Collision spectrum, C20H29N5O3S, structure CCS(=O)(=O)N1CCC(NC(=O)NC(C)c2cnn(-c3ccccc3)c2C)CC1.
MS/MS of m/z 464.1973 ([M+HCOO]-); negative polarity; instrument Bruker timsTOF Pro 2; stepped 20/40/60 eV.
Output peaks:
93.0007 <3> [C2H5O2S-]
108.0116 <4> [C2H6NO2S-]
163.0552 <4>
183.0907 <5>
191.0870 <32>
418.1915 <65> [C20H28N5O3S-]
464.1969 <100>
CCS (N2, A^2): 224.7
